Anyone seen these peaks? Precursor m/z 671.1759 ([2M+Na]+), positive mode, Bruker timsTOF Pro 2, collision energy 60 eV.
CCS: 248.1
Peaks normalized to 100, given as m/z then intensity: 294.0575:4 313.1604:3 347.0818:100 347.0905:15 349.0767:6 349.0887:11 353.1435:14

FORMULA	C18H16N2O2S
RDBE	12
